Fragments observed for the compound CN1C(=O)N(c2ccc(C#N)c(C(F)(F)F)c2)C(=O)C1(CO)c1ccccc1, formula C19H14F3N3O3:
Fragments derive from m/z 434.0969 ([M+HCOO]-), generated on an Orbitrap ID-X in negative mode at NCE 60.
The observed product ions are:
dominant (>30%): 184.0249	185.0327	343.0561 | intermediate (5-30%): 44.9978	173.0089	176.0187	183.0171	196.0246 | minor (<5%): 41.9981	132.0125	152.0188	160.0072	173.0354	212.0197	300.0499
